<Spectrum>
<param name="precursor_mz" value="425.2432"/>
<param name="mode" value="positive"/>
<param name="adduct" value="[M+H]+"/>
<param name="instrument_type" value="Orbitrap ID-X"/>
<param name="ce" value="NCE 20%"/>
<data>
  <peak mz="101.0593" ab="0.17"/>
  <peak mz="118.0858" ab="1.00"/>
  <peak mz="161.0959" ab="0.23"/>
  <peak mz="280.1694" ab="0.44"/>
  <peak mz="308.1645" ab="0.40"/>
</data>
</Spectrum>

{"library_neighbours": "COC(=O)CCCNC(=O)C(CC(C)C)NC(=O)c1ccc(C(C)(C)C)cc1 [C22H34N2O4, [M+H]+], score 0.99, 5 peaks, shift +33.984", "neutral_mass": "424.2362", "formula": "C25H32N2O4", "groups": "ester, amide, methoxy, benzene ring", "smiles": "COC(=O)CCCNC(=O)C(Cc1ccccc1)NC(=O)c1ccc(C(C)(C)C)cc1"}
